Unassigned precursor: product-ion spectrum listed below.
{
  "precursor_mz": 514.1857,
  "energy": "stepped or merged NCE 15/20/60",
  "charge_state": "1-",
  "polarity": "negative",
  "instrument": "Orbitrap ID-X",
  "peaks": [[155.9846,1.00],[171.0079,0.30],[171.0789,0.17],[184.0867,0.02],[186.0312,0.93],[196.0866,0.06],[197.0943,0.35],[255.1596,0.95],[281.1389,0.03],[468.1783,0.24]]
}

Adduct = [M+HCOO]-
Neutral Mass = 469.1881
Precursor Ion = C25H29ClN5O5-
Formula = C24H28ClN5O3
Rdbe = 13
Class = Organoheterocyclic compounds > Diazinanes > Piperazines
Groups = methoxy, tertiary amine, aniline nitrogen, urea, benzene ring, pyridine, piperazine
Smiles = COc1cc(OC)c(NC(=O)Nc2ccc3nc(N4CCN(C)CC4)cc(C)c3c2)cc1Cl
